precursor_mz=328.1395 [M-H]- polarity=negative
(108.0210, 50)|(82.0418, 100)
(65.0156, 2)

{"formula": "C14H18F3N5O", "fragments": "108.0210 C4H2N3O-", "groups": "nitrile; urea; pyrazole; trifluoromethyl", "smiles": "N#CCCn1ccc(NC(=O)NC(C2CCCC2)C(F)(F)F)n1", "instrument": "Bruker timsTOF Pro 2", "collision_energy": "60 eV", "ccs": "178.8"}
